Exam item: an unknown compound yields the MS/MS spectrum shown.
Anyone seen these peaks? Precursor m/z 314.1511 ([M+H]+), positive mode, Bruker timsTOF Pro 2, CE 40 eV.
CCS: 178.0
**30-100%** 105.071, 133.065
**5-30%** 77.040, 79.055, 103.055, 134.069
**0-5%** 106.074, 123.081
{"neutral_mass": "313.1426", "precursor_ion": "C17H20N3O3+", "fragments": "133.065 C9H9O+, 105.071 C8H9+, 79.055 C6H7+", "diagnostic_ions": "77.040 = phenyl", "formula": "C17H19N3O3", "rdbe": "10", "groups": "amide, benzene ring, piperazine", "smiles": "CCc1ccc(C(=O)N2CCN(C(=O)c3ccon3)CC2)cc1", "name": "1-(4-ethylbenzoyl)-4-(1,2-oxazole-3-carbonyl)piperazine"}
